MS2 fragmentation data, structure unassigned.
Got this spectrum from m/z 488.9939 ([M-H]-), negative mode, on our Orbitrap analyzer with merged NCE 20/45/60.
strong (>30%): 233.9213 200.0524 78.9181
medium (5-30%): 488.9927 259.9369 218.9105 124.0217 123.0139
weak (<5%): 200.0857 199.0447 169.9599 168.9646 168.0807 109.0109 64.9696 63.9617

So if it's [M-H]-, the molecule itself is 488.9939 + 1.0073 = 490.0012 Da.
The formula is C21H19BrN2O3S2 (-1.8 ppm, RDBE 13).
Peak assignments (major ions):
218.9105 C6H4BrO2S-, loss of C15H14N2OS
200.0524 C12H10NS-, loss of C9H8BrNO3S
124.0217 C6H6NS-, loss of C15H12BrNO3S
123.0139 C6H5NS-, loss of C15H13BrNO3S
109.0109 C6H5S-, loss of C15H13BrN2O3S
78.9181 Br-, loss of C21H18N2O3S2; bromide
Annotated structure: 2-{[(4-bromophenyl)sulfonyl]amino}-N-[2-(phenylsulfanyl)phenyl]propanamide (C21H19BrN2O3S2), C(=O)(Nc1ccccc1Sc1ccccc1)C(C)NS(=O)(=O)c1ccc(Br)cc1
